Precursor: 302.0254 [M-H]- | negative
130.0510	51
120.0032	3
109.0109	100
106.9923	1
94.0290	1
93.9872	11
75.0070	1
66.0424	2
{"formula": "C12H14ClNO4S", "precursor_ion": "C12H13ClNO4S-", "fragments": "130.0510 C5H8NO3-, 109.0109 C6H5S-, 93.9872 C5H2S-", "rdbe": "6", "smiles": "O=C(O)C1CN(C(=O)CCc2ccc(Cl)s2)CCO1", "instrument": "Bruker timsTOF Pro 2", "collision_energy": "60 eV", "ccs": "177.2"}
